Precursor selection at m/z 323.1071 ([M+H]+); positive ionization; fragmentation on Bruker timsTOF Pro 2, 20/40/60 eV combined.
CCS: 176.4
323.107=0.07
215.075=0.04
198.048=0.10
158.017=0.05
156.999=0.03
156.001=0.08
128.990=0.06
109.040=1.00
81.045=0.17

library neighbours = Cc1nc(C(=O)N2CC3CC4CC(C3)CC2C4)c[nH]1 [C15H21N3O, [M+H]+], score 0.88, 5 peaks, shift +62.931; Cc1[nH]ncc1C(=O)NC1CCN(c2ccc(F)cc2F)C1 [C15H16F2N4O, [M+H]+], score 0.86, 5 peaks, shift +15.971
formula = C15H16ClFN4O
fragments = 198.048 C10H10ClFN+; 156.001 C7H4ClFN+; 128.990 C6H3ClF+; 109.040 C5H5N2O+; 81.045 C4H5N2+
smiles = c1(F)ccc(N2CCC(NC(=O)Cc3ncc[nH]3)C2)cc1Cl
